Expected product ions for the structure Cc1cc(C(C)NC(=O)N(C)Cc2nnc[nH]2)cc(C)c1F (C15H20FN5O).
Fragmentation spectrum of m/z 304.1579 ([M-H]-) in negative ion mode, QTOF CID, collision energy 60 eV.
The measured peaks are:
M/Z	Height
68.025	6
81.033	86
111.067	100
Ion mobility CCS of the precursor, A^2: 182.2
